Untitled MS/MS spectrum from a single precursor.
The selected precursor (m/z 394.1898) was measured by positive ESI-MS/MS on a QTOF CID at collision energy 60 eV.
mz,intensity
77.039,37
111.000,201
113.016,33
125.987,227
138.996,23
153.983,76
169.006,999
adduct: [M+H]+
formula: C20H28ClN3O3
smiles: C(C(=O)N1CCN(C)CC1)C1CCN(C(=O)c2ccc(Cl)cc2OC)CC1
name: 2-[1-(4-chloro-2-methoxybenzoyl)piperidin-4-yl]-1-(4-methylpiperazin-1-yl)ethan-1-one
